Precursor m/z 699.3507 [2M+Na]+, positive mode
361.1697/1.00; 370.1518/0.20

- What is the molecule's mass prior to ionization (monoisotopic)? 338.1806
- Top-ranked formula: C18H24F2N2O2
- Instrument: Bruker timsTOF Pro 2
- Collision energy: 20 eV
- CCS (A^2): 262.0
